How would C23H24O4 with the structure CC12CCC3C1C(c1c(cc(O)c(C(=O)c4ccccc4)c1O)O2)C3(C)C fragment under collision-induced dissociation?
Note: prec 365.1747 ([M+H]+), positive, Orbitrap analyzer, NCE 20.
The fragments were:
LOW ABUNDANCE (up to 5%): [207.065, 257.081 [C15H13O4+]]
ABUNDANT (over 30%): [81.070 [C6H9+], 285.113 [C17H17O4+]]
